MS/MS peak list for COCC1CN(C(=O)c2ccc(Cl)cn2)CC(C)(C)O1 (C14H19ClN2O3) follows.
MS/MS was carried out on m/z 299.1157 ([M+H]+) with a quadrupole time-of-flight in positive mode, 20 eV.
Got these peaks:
71.0499:6 84.0815:13 110.0972:10 139.9905:15 142.1233:21 169.0169:15 195.0332:20 223.0642:10 227.0590:59 267.0898:25 281.1061:62 299.1162:100
CCS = 166.1
